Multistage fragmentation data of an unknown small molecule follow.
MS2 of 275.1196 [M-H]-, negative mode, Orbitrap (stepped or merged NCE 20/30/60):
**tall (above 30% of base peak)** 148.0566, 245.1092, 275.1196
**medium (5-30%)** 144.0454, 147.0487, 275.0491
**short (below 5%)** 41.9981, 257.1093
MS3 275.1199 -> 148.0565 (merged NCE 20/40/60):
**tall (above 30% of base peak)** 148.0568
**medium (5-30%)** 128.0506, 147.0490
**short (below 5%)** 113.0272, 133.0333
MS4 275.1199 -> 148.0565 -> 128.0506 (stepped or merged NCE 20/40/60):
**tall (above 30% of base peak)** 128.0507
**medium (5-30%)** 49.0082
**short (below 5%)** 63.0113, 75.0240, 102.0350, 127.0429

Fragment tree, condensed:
C15H16FN2O2- -(C6H9NO2)-> C9H7FN- -(FH)-> C9H6N-
{"formula": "C15H17FN2O2", "smiles": "Cc1cc(F)cc2[nH]c(C(=O)NC3(CCO)CC3)cc12"}
